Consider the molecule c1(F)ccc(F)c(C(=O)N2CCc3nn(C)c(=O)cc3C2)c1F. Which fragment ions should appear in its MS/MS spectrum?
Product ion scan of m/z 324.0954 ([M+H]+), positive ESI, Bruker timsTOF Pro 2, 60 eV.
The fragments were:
over 30% at m/z 131.0111 [C6H2F3+] 159.0060 [C7H2F3O+].
5 to 30% at m/z 80.0497 81.0138 107.0608 [C6H7N2+] 122.0718 [C6H8N3+] 137.0719 148.0514 149.0718 150.0677 163.0752 164.0822 [C8H10N3O+].
up to 5% at m/z 120.0561 [C6H6N3+] 151.0369 218.0415 260.0626 [C13H8F2N3O+].
Collision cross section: 172.0
